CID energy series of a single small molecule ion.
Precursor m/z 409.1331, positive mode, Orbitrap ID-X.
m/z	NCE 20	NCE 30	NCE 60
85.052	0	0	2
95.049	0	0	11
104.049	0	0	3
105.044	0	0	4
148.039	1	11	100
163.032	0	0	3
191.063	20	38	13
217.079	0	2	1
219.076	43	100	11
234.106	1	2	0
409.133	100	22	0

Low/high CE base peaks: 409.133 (C21H21N4O3S+) / 148.039 (C8H6NO2+).
1. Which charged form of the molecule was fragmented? [M+H]+
2. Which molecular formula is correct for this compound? C21H20N4O3S
3. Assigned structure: O=C(Cn1c(=O)oc2ccccc21)NCCn1nc(-c2cccs2)cc1C1CC1
